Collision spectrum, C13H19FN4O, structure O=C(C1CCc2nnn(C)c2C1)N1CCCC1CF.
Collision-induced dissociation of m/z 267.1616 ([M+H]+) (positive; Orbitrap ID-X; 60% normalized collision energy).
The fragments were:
56.0492 23 C3H6N+
59.0289 77 C3H4F+
65.0383 28 C5H5+
67.0539 351 C5H7+
79.0539 92
80.0491 24 C5H6N+
81.0695 36
84.0804 69 C5H10N+
87.0601 44 C5H8F+
93.0569 663
95.0488 35 C6H7O+
104.0866 30 C5H11FN+
106.0647 140 C7H8N+
107.0726 23
108.0804 999 C7H10N+
110.0709 59 C5H8N3+
130.0659 44 C6H9FNO+
136.0866 760 C7H10N3+
137.0944 57 C7H11N3+
164.0816 44 C8H10N3O+
